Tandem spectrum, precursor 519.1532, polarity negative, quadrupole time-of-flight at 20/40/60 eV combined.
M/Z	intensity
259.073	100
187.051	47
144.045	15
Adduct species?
[2M-H]-
Provide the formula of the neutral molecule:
C13H12N2O4
Which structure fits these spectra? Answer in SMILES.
O=C(O)CCNC(=O)c1cc2ccccc2c(=O)[nH]1
